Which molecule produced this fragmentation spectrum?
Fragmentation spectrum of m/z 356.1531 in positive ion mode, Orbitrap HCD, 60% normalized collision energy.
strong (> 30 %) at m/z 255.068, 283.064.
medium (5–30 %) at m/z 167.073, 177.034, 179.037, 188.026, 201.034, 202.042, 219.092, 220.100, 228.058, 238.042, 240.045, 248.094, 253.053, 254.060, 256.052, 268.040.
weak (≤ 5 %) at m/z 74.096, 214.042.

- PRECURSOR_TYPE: [M+H]+
- Give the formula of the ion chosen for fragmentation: C20H23ClN3O+
- Suggest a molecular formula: C20H22ClN3O
- Assigned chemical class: Quinolines and derivatives / Aminoquinolines and derivatives
- Suggested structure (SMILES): CCN(CC)Cc1cc(Nc2ccnc3cc(Cl)ccc23)ccc1O
- Which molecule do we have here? amodiaquine
